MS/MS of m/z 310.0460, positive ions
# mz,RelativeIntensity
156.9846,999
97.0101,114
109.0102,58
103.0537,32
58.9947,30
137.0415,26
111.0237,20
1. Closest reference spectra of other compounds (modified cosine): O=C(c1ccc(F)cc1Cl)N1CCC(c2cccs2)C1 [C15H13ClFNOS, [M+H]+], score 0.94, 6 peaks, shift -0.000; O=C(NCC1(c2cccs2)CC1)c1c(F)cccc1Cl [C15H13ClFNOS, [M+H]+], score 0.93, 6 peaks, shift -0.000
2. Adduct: [M+H]+
3. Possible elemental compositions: C15H13ClFNOS (-1.0 ppm), C7H17ClNO8P (+2.2 ppm), C10H10F3N3O3S (-2.5 ppm), C9H13Cl2N5O3 (-2.7 ppm); 34 CHNOPSFCl formulas within 5 ppm
4. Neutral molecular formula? C15H13ClFNOS
5. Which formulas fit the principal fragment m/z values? 156.9846 C7H3ClFO+; 109.0102 C6H5S+; 97.0101 C5H5S+
6. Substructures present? amide; benzene ring; thiophene; aryl fluoride; aryl chloride
7. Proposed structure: O=C(NCC1(c2ccsc2)CC1)c1ccc(F)cc1Cl
8. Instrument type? Orbitrap ID-X
9. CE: NCE 60%
